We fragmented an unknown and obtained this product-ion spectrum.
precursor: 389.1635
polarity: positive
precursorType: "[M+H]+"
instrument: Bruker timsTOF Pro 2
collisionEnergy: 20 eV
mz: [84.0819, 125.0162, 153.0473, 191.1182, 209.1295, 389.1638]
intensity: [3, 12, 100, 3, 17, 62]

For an [M+H]+ ion, the uncharged species has mass 389.1635 - 1.0073 = 388.1562 Da.
Considering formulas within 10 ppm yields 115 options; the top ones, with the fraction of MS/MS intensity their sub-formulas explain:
C16H22F2N4O5 +1.0 ppm, 100%
C19H24N4O3S -1.8 ppm, 100%
C21H25ClN2O3 +2.2 ppm, 100%
C17H18F2N8O -2.4 ppm, 100%
C20H25N2O4P +2.7 ppm, 100%
Coverage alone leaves C21H25ClN2O3 and C16H22F2N4O5 tied. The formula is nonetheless C21H25ClN2O3 (+2.2 ppm, RDBE 10).
Fragment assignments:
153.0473 C9H10Cl+, loss of C12H16N2O3
125.0162 C7H6Cl+, loss of C14H20N2O3; chlorobenzyl
Each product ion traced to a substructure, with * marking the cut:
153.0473 *C(C)(C)c1ccccc1Cl
Confirmed: Cc1occc1C(=O)NC1CCN(C(=O)C(C)(C)c2ccccc2Cl)CC1 (C21H25ClN2O3).
